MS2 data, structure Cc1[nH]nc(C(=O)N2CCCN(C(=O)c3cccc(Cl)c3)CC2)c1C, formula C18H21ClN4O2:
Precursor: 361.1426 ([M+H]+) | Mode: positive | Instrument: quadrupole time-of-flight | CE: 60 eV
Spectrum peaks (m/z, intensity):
minor (<5%)	75.0236 [C6H3+] / 95.0610 [C5H7N2+]
dominant (>30%)	111.0000 [C6H4Cl+] / 123.0556 [C6H7N2O+] / 138.9956 [C7H4ClO+]
